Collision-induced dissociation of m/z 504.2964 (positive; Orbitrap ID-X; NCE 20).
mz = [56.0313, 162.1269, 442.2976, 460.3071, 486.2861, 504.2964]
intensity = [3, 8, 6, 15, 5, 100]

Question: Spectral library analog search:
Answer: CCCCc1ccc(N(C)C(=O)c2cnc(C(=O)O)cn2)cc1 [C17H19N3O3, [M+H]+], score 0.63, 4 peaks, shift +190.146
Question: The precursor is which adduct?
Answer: [M+H]+
Question: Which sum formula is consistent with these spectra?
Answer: C29H37N5O3
Question: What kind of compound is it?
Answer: Triazolopyrimidines
Question: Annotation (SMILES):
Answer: CCc1cc(CCC2(C3CCCC3)CC(O)=C(Cc3nc4nc(C)cc(C)n4n3)C(=O)O2)cc(CC)n1
Question: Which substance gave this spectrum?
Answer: Filibuvir
